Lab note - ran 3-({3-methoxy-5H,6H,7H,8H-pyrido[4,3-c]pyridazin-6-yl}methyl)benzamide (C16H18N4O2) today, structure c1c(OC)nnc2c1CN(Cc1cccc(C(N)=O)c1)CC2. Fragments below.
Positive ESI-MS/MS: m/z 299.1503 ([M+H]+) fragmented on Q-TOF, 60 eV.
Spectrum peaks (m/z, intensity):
strong (>30%): 77.039 [C6H5+] 79.055 [C6H7+] 80.050 91.055 [C7H7+] 106.066 [C7H8N+] 122.072 [C6H8N3+] 134.061 [C8H8NO+] 137.071 [C7H9N2O+] 150.067 [C7H8N3O+]
medium (5-30%): 123.056 [C6H7N2O+] 149.059 164.083 [C8H10N3O+]
